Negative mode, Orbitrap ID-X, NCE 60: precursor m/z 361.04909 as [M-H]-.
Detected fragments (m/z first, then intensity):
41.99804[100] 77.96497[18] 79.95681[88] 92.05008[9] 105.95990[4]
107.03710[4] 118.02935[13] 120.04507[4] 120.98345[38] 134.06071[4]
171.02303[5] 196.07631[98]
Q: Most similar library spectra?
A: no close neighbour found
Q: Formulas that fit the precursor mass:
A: C16H14N2O6S (-2.5 ppm), C11H13Cl2FN8O (-2.7 ppm), C9H16F5O7P (+2.7 ppm); 77 CHNOPSFCl formulas within 5 ppm
Q: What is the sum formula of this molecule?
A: C16H14N2O6S
Q: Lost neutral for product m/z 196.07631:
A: C3H3NO5S
Q: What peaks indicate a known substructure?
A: 41.99804 = cyanate
Q: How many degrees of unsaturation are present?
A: 11
Q: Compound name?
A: Phthalylsulfacetamide
Q: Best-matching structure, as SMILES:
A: CC(=O)NS(=O)(=O)c1ccc(NC(=O)c2ccccc2C(=O)O)cc1
